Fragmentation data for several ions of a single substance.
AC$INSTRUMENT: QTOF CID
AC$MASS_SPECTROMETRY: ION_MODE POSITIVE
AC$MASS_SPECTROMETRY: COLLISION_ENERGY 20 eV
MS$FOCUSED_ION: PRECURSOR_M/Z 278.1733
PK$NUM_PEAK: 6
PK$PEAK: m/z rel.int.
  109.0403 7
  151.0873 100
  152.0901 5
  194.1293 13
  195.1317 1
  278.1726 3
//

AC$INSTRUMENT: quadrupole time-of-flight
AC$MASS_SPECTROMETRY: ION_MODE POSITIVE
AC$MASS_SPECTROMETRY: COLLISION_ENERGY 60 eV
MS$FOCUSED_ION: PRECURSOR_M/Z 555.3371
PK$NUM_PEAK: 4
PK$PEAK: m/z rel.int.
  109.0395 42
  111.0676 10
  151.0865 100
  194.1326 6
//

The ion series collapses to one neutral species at 277.1660 from 278.1733 as [M+H]+, 277.1649 from 555.3371 as [2M+H]+.
{"formula": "C12H19N7O", "fragments": "from the [M+H]+ precursor, 194.1293 C10H16N3O+, 151.0873 C8H11N2O+, 109.0403 C5H5N2O+", "smiles": "n1c(C(=O)NC(C)c2nnnn2C)cc(C)n1C(C)C", "name": "5-methyl-N-[1-(1-methyl-1H-1,2,3,4-tetrazol-5-yl)ethyl]-1-(propan-2-yl)-1H-pyrazole-3-carboxamide"}
